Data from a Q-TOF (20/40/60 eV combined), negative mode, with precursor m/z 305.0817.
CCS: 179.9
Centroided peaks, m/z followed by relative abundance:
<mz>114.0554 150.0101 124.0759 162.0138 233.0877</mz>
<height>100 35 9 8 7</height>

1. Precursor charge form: [M-H]-
2. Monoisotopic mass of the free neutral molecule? 306.0884
3. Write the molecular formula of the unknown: C14H15ClN4O2
4. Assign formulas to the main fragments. 114.0554 C5H8NO2-
5. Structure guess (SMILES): O=C(O)C1CCCN1Cc1cn(-c2ccc(Cl)cc2)nn1
